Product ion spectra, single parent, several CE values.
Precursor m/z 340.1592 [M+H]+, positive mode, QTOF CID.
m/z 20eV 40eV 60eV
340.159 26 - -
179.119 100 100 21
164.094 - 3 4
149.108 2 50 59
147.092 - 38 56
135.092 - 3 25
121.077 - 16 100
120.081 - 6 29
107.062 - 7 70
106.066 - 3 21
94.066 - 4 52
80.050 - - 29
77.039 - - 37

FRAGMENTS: 135.092 C8H11N2+, 120.081 C8H10N+, 106.066 C7H8N+
FORMULA: C15H19F2N5O2
SMILES: COCCn1ncc2c1C(NC(=O)c1ccnn1C(F)F)CCC2
NAME: 1-(difluoromethyl)-N-[1-(2-methoxyethyl)-4,5,6,7-tetrahydro-1H-indazol-7-yl]-1H-pyrazole-5-carboxamide
